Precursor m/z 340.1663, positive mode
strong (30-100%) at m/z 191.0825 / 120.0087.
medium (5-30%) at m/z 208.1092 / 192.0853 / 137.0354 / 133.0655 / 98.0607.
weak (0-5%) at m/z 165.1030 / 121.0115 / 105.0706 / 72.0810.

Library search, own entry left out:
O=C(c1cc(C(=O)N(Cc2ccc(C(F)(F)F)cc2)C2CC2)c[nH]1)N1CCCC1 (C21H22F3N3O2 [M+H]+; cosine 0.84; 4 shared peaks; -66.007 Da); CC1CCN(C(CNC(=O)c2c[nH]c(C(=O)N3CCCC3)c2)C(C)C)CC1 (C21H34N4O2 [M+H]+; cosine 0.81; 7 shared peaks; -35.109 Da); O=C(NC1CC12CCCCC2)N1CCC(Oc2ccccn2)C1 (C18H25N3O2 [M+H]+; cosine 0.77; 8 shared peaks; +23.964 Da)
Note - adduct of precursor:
[M+H]+
Formulas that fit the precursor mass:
C12H21N9OS (+0.1 ppm), C19H21N3O3 (+2.2 ppm), C9H22FN9O2S (-3.2 ppm), C17H18FN7 (-5.2 ppm); 44 CHNOPSFCl formulas within 10 ppm
Proposed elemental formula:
C19H21N3O3
What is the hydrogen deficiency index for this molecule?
11
Compound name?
N-[(1S,2R)-2-hydroxy-2,3-dihydro-1H-inden-1-yl]-5-(pyrrolidine-1-carbonyl)-1H-pyrrole-3-carboxamide
Canonical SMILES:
C1(NC(=O)c2c[nH]c(C(=O)N3CCCC3)c2)c2ccccc2CC1O
Instrument:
Bruker timsTOF Pro 2
CE:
40 eV
Collision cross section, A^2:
187.4
